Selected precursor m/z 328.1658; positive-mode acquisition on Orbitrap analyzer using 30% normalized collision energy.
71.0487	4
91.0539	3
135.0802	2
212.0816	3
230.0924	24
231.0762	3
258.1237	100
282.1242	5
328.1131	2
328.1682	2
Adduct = [M+H]+
Formula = C18H21N3O3
Fragments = 282.1242 C16H16N3O2+; 258.1237 C14H16N3O2+; 71.0487 C4H7O+
Groups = lactam, benzene ring, piperidine, morpholine, pyrrolidine
Smiles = CN1CC2(CC3CCC(C2)N3c2nc3ccccc3o2)OCC1=O
